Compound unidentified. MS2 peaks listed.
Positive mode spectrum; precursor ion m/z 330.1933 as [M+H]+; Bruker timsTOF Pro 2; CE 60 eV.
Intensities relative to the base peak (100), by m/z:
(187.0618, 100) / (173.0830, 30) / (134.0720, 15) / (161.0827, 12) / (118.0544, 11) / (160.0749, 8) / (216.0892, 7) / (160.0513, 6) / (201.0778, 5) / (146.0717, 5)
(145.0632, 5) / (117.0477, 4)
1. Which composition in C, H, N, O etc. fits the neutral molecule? C17H23N5O2
2. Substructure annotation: amide, benzene ring
3. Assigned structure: CC(C(=O)NCC(=O)Nc1ccc(-n2cncn2)cc1)C(C)(C)C
4. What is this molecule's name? 2,3,3-trimethyl-N-({[4-(1H-1,2,4-triazol-1-yl)phenyl]carbamoyl}methyl)butanamide
